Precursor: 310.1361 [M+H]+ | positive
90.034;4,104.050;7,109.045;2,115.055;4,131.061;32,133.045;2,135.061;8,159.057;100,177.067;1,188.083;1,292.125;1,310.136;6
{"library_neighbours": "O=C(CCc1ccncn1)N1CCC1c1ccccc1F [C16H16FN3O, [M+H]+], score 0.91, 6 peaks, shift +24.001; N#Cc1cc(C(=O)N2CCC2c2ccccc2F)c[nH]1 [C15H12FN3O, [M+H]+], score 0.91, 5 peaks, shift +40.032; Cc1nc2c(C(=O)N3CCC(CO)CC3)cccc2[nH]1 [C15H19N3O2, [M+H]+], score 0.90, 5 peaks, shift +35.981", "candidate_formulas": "C9H19N5O7 (+1.2 ppm), C20H20ClN (+1.3 ppm), C10H23N5O2S2 (-1.6 ppm), C18H16FN3O (+3.5 ppm); 33 CHNOPSFCl formulas within 10 ppm", "formula": "C18H16FN3O", "fragments": "159.057 C9H7N2O+; 135.061 C9H8F+; 115.055 C9H7+", "diagnostic_ions": "109.045 = fluorobenzyl", "smiles": "c12cccc(C(=O)NC3CC3c3ccc(F)cc3)c1nc(C)[nH]2", "instrument": "Bruker timsTOF Pro 2", "collision_energy": "stepped 20/40/60 eV"}
